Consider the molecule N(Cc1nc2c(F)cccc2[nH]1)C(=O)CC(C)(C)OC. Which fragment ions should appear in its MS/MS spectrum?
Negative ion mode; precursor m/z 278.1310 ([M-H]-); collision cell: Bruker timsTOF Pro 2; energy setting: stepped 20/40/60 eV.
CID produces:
[278.131,327], [246.105,398], [164.063,999], [148.044,229], [135.037,244], [115.030,24]
Collision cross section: 168.6
